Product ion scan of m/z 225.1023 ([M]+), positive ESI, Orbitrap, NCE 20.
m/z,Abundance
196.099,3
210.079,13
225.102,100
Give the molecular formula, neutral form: C14H13N2O+
For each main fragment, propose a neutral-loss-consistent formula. 210.079 C13H10N2O+
Any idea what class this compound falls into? Benzodiazines
Please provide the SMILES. COc1cccc2c1nc1ccccc1[n+]2C
Molecule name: 1-methoxy-5-methylphenazin-5-ium
